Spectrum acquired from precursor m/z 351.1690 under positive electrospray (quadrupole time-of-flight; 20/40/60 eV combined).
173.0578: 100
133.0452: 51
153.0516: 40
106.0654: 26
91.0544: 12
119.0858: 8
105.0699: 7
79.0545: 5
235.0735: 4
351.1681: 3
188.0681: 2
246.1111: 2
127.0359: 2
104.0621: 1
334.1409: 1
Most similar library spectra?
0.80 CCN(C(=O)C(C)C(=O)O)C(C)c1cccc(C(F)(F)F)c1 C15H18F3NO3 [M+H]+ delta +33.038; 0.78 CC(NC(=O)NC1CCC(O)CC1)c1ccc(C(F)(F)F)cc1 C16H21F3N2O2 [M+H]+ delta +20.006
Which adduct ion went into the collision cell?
[M+H]+
Formula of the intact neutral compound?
C19H21F3N2O
What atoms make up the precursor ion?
C19H22F3N2O+
Key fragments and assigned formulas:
173.0578 C9H8F3+; 133.0452 C9H6F+; 106.0654 C7H8N+
Enter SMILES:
CC(C(=O)NC(C)c1cccc(C(F)(F)F)c1)C(N)c1ccccc1
